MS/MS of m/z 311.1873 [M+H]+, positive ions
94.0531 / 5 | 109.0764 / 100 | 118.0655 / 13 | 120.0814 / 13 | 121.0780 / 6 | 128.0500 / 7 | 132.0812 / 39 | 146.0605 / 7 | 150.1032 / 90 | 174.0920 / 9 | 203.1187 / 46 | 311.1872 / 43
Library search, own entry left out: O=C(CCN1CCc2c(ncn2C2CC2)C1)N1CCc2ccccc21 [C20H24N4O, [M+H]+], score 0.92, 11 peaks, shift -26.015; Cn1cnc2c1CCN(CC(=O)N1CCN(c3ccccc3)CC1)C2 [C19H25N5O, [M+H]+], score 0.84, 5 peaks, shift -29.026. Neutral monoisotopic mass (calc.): 310.1794. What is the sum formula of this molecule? C18H22N4O. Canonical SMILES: Cn1cnc2c1CCN(CCC(=O)N1CCc3ccccc31)C2. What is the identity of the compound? 1-(2,3-dihydro-1H-indol-1-yl)-3-{1-methyl-1H,4H,5H,6H,7H-imidazo[4,5-c]pyridin-5-yl}propan-1-one. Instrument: Bruker timsTOF Pro 2. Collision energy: 20/40/60 eV combined. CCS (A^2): 179.8.
